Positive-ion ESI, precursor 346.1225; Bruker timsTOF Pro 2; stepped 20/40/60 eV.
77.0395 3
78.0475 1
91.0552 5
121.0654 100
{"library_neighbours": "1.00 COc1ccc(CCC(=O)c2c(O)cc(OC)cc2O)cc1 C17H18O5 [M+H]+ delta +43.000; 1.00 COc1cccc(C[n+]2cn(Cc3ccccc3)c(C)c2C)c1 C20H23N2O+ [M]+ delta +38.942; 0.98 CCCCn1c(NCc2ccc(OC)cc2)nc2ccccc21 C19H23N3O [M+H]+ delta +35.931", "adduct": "[M+H]+", "formula": "C17H19N3O3S", "smiles": "COc1ccc(CN(C(=O)c2csc(NC(C)=O)n2)C2CC2)cc1", "name": "N-cyclopropyl-2-acetamido-N-[(4-methoxyphenyl)methyl]-1,3-thiazole-4-carboxamide"}
